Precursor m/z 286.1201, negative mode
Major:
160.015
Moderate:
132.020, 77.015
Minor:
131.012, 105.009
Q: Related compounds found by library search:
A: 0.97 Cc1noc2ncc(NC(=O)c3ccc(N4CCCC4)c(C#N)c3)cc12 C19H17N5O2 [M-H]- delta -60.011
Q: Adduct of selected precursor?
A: [M-H]-
Q: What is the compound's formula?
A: C15H17N3O3
Q: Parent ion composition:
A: C15H16N3O3-
Q: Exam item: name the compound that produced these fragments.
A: N-{3-methyl-[1,2]oxazolo[5,4-b]pyridin-5-yl}-2-{7-oxabicyclo[2.2.1]heptan-2-yl}acetamide
Q: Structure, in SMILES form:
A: Cc1noc2ncc(NC(=O)CC3CC4CCC3O4)cc12
Q: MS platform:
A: Bruker timsTOF Pro 2
Q: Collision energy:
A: 60 eV
Q: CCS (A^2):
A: 171.5
